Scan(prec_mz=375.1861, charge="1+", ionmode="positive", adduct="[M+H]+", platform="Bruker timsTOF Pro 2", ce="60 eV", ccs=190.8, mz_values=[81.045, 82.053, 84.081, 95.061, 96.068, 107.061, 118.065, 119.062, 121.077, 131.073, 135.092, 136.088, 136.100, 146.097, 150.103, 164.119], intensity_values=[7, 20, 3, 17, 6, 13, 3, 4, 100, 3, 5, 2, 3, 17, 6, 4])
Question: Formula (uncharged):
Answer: C19H26N4O2S
Question: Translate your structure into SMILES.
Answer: C1C(CN(C)S(=O)(=O)c2ccc3c(c2)N(C)CCC3)CCc2nccn21
